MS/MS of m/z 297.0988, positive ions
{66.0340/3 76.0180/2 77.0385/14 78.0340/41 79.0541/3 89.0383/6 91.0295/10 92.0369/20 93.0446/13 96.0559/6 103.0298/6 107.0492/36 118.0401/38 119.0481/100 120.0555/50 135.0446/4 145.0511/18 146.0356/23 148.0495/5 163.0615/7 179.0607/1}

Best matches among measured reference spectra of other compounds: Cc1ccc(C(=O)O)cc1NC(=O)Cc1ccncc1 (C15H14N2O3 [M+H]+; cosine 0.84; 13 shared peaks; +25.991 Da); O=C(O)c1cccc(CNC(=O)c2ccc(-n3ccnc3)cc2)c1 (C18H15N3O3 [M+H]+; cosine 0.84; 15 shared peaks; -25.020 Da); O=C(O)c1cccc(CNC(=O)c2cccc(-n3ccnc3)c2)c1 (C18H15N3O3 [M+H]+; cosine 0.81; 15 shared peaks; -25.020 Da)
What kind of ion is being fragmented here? [M+H]+
Formula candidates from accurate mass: C15H12N4O3 (+2.0 ppm), C9H13N8O2P (+5.5 ppm), C9H14F2N4O5 (-5.7 ppm), C14H16O7 (+6.5 ppm), C12H18F2O4S (+7.2 ppm); 40 CHNOPSFCl formulas within 10 ppm
Q: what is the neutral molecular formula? C15H12N4O3
Peak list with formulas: 120.0555 C6H6N3+; 119.0481 C8H7O+; 118.0401 C6H4N3+
Compute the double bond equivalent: 12
Functional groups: carboxylic acid, amide, benzene ring, pyridine
What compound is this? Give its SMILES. O=C(O)c1ccc(CNC(=O)c2ccc3nncn3c2)cc1
MS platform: Bruker timsTOF Pro 2
CE: 60 eV
Collision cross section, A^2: 180.1
